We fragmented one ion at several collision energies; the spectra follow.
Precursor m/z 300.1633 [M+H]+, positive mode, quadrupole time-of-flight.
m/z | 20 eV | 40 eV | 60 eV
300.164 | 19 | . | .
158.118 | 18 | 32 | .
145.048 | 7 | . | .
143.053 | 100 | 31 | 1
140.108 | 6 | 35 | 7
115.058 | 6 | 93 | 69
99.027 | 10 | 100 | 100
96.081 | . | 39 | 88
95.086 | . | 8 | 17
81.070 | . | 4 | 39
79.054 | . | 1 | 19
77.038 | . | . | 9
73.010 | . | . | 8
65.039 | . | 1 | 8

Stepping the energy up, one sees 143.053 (C7H11OS+) lose its lead to 99.027 (C5H7S+).
{"fragments": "158.118 C8H16NO2+; 143.053 C7H11OS+; 140.108 C8H14NO+; 115.058 C6H11S+; 99.027 C5H7S+; 96.081 C6H10N+; 95.086 C7H11+; 81.070 C6H9+", "formula": "C15H25NO3S", "smiles": "O=C(O)CCC1CCCN(C(=O)CC2CCSCC2)C1"}
